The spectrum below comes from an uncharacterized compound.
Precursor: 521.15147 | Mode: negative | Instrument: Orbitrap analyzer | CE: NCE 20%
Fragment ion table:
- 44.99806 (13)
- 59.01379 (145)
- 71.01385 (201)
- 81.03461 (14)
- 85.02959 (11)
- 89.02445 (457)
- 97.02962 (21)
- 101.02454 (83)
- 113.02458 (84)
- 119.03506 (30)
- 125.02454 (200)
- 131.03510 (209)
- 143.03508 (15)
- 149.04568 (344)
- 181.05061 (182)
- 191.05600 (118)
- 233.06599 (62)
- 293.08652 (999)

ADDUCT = [M+HCOO]-
FORMULA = C20H28O13
SMILES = c1cc(OC)cc(OC2OC(COC3OCC(O)C(O)C3O)C(O)C(O)C2O)c1C(=O)OC
NAME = Primeverin
